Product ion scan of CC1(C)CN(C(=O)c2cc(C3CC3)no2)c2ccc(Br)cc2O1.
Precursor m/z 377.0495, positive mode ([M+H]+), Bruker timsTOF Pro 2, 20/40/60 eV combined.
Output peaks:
{108.045, 90}
{134.097, 75}
{136.040, 171}
{162.091, 92}
{197.955, 90}
{298.132, 189}
{377.050, 1000}
Ion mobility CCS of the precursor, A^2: 180.6
